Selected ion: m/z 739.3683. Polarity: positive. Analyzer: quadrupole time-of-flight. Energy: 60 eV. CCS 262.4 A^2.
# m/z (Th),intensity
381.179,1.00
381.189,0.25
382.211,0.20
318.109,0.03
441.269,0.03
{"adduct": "[2M+Na]+", "neutral_mass": "358.1893", "formula": "C20H26N2O4", "precursor_ion": "C40H52N4NaO8+", "fragments": "381.179 C20H26N2NaO4+"}
